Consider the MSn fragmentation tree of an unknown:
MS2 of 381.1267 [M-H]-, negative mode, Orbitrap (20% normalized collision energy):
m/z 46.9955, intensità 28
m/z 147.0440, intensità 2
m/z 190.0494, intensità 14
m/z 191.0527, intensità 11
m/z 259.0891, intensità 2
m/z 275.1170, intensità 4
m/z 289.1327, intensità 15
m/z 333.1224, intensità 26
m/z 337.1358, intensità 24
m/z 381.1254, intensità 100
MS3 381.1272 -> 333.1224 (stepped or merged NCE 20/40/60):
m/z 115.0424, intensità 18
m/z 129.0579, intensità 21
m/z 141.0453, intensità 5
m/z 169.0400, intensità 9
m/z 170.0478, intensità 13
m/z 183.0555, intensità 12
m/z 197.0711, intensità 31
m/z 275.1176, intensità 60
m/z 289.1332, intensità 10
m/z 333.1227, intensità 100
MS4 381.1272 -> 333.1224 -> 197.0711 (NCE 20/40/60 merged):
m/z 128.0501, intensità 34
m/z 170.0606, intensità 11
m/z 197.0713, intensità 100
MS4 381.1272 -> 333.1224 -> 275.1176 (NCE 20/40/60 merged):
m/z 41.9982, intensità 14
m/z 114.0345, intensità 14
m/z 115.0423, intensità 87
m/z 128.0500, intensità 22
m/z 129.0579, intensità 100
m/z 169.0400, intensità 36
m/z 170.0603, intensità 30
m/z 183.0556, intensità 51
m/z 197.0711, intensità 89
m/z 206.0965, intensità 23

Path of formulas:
C21H21N2O3S- -(CH4S)-> C20H17N2O3- -(C8H8O2)-> C12H9N2O-
C21H21N2O3S- -(CH4S)-> C20H17N2O3- -(C2H2O2)-> C18H15N2O-
{"formula": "C21H22N2O3S", "smiles": "CSCCC(NC(=O)c1ccc2ccn(Cc3ccccc3)c2c1)C(=O)O"}
